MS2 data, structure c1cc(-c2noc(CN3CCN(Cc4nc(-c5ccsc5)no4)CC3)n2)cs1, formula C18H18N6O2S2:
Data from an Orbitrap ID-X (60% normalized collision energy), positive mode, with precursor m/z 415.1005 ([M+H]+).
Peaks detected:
<5%: 56.049 [C3H6N+] | 5-30%: 70.065 [C4H8N+] 82.065 [C5H8N+] 83.060 [C4H7N2+] 97.076 [C5H9N2+] 137.017 [C6H5N2S+] | >30%: 98.084 [C5H10N2+] 111.091 [C6H11N2+]
